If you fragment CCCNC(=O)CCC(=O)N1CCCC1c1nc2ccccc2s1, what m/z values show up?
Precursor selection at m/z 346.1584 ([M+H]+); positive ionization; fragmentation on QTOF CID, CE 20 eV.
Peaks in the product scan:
mz,intensity
136.022,7
142.087,31
205.080,62
287.085,100
289.084,7
346.159,12
